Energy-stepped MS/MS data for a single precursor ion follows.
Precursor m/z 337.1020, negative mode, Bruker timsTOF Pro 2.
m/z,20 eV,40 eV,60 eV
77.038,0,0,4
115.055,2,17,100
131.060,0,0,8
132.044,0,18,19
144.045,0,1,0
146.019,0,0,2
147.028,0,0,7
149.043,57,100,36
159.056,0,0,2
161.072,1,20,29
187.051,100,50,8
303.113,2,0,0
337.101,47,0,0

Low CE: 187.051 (C10H7N2O2-) most intense. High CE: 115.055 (C9H7-) most intense.
Adduct: [M-H]-
Fragments: 187.051 C10H7N2O2-; 161.072 C9H9N2O-; 149.043 C9H9S-; 132.044 C8H6NO-; 115.055 C9H7-
Formula: C19H18N2O2S
Smiles: O=C1NCCc2ccc(NC(=O)C3SCCc4ccccc43)cc21
